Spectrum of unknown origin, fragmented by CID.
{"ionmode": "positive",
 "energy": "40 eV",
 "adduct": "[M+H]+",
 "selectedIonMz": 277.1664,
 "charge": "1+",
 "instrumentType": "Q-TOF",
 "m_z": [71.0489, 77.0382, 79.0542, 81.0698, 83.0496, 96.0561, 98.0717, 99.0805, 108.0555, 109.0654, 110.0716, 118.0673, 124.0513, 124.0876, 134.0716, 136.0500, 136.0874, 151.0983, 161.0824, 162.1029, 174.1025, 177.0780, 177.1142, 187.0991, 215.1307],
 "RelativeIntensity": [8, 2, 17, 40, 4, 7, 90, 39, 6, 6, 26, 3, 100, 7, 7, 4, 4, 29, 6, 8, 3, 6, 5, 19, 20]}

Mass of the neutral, [M+H]+ basis: 277.1664 - 1.0073 = 276.1591 Da
10 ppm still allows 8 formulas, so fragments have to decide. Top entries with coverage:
C14H20N4O2 +1.8 ppm, 99%
C11H21FN4O3 -2.3 ppm, 85%
C12H25N2O3P -4.2 ppm, 99%
C13H25ClN2O2 -4.8 ppm, 93%
Tie-break: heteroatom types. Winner C14H20N4O2 (+1.8 ppm, RDBE 7); runner-up C12H25N2O3P needs more element kinds.
Proposed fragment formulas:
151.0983 C7H11N4+, loss of C7H10O2
124.0513 C5H6N3O+, loss of C9H15NO
99.0805 C6H11O+, loss of C8H10N4O
98.0717 C4H8N3+, loss of C10H13NO2
81.0698 C6H9+, loss of C8H12N4O2
Putative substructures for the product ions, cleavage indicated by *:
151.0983 *Nc1cc(C)n(CCC#N)n1
124.0513 *C(=O)Nc1cc(C)n(*)n1
99.0805 *C1CCCOC1C
98.0717 *Nc1cc(C)n(*)n1
Candidate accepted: Cc1cc(NC(=O)C2CCCOC2C)nn1CCC#N, C14H20N4O2.
Some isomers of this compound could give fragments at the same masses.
